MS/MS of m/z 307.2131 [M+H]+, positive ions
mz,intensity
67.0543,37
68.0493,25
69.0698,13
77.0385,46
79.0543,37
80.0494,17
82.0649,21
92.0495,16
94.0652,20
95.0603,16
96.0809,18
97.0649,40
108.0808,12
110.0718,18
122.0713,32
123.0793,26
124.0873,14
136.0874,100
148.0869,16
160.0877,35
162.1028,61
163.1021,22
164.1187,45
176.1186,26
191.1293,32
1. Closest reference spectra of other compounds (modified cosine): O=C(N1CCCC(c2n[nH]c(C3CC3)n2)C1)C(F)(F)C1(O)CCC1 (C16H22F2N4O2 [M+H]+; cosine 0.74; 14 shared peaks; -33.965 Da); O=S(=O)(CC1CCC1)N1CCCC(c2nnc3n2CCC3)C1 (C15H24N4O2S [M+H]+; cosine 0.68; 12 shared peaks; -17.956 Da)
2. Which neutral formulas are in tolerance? C16H26N4O2 (+0.8 ppm), C14H31N2O3P (-4.6 ppm), C15H30O6 (+5.2 ppm); 12 CHNOPSFCl formulas within 10 ppm
3. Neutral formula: C16H26N4O2
4. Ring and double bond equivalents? 6
5. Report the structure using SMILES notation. OC1(CN2CCCC(c3n[nH]c(C4CC4)n3)C2)CCOCC1
6. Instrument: Bruker timsTOF Pro 2
7. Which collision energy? 60 eV
8. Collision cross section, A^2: 170.7
